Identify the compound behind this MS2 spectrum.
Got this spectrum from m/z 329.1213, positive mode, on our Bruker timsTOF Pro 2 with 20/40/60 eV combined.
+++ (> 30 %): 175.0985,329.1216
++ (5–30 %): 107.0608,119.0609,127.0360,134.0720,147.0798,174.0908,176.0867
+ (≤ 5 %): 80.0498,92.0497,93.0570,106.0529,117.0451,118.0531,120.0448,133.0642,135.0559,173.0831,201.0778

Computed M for [M+H]+: 329.1213 - 1.0073 = 328.1140
Elemental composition C17H14F2N4O (+1.4 ppm, RDBE 12), picked from 63 formulas within 10 ppm.
Observed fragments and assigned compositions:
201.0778 C10H9N4O+, loss of C7H6F2
127.0360 C7H5F2+, loss of C10H10N4O
92.0497 C6H6N+, loss of C11H9F2N3O
Parts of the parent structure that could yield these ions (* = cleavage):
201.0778 *C(=O)Nc1ccc(-c2nc(C)n[nH]2)cc1
127.0360 *Cc1ccc(F)c(F)c1
92.0497 *Nc1ccc(*)cc1
Best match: Cc1n[nH]c(-c2ccc(NC(=O)Cc3ccc(F)c(F)c3)cc2)n1 [C17H14F2N4O]
Alternative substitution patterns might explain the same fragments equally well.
